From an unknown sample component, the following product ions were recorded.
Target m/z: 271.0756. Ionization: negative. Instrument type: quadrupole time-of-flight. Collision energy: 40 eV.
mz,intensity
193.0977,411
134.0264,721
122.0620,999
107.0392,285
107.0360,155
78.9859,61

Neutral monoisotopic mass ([M-H]-): 271.0756 + 1.0073 = 272.0829 Da
39 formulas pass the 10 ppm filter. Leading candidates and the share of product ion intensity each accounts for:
C11H16N2O4S -0.7 ppm, 100%
C10H14FN4O2P -3.5 ppm, 100%
C8H17FN2O5S -4.9 ppm, 100%
C9H15F3N2O2S +8.2 ppm, 100%
Tied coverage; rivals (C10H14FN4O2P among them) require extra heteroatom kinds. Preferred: C11H16N2O4S, -0.7 ppm, RDBE 5.
Fragment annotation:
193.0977 C10H13N2O2-, loss of CH2O2S
134.0264 C7H4NO2-, loss of C4H11NO2S
122.0620 C7H8NO-, loss of C4H7NO3S
107.0392 C6H5NO-, loss of C5H10NO3S
78.9859 CH3O2S-, loss of C10H12N2O2
Spectrum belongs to N-(3-methoxyphenyl)-2-(N-methylmethanesulfonamido)acetamide (C11H16N2O4S); structure given as CN(CC(=O)Nc1cccc(OC)c1)S(C)(=O)=O.
